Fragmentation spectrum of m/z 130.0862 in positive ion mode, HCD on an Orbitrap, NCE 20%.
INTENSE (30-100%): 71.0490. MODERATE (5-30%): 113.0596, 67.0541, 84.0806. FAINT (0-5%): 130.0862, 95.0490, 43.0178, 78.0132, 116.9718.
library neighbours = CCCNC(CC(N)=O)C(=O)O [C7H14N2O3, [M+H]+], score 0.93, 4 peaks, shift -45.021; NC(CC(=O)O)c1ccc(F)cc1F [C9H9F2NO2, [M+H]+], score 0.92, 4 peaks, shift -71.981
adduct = [M+H]+
neutral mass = 129.0790
formula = C6H11NO2
class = Organic acids and derivatives > Carboxylic acids and derivatives > Amino acids, peptides, and analogues
groups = carboxylic acid, primary amine
name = vigabatrin
smiles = C=CC(N)CCC(=O)O
